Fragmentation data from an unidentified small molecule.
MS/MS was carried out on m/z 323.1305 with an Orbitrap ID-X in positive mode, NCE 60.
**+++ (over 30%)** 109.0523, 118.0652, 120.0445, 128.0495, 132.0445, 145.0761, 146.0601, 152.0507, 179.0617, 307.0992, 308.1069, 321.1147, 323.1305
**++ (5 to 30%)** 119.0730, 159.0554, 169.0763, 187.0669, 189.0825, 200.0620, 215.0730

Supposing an [M+H]+ ion, M works out to 323.1305 - 1.0073 = 322.1232 Da.
With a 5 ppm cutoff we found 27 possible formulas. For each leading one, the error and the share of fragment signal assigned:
C18H15FN4O +0.7 ppm, 100%
C8H13F3N10O +2.0 ppm, 100%
C15H16F2N4O2 -2.8 ppm, 80%
C16H20FN2O2P -4.4 ppm, 76%
C17H20ClFN2O -5.0 ppm, 74%
Peak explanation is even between C18H15FN4O and C8H13F3N10O. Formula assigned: C18H15FN4O (+0.7 ppm, RDBE 13).
What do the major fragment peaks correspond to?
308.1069 C17H13FN4O+, loss of CH3
307.0992 C17H12FN4O+, loss of CH4
215.0730 C11H8FN4+, loss of C7H8O
200.0620 C11H7FN3+, loss of C7H9NO
118.0652 C8H8N+, loss of C10H8FN3O
Structure: Oc1ccc(Nc2nc(N3CCc4ccccc43)ncc2F)cc1 (C18H15FN4O).
